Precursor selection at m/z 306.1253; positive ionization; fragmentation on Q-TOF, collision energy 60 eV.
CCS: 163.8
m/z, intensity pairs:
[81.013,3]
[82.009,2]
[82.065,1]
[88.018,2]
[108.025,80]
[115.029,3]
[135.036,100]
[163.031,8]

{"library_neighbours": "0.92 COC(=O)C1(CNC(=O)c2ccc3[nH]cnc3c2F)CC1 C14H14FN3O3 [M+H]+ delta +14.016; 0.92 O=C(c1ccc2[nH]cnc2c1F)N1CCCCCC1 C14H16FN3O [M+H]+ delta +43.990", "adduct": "[M+H]+", "neutral_mass": "305.1176", "formula": "C15H16FN3O3", "fragments": "163.031 C8H4FN2O+, 135.036 C7H4FN2+, 115.029 C7H3N2+", "smiles": "O=C(O)CC1CCN(C(=O)c2ncc3c(F)cccn23)CC1", "name": "2-(1-{8-fluoroimidazo[1,5-a]pyridine-3-carbonyl}piperidin-4-yl)acetic acid"}
